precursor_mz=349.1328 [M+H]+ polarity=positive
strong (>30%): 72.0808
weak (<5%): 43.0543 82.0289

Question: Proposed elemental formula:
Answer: C16H20N4O3S
Question: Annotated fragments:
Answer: 72.0808 C4H10N+
Question: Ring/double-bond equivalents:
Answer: 9
Question: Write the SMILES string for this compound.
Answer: Cc1cc(C(=O)Nc2sc3c(c2C(N)=O)CCN(C(C)C)C3)no1
Question: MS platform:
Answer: Orbitrap ID-X
Question: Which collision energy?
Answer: NCE 60%
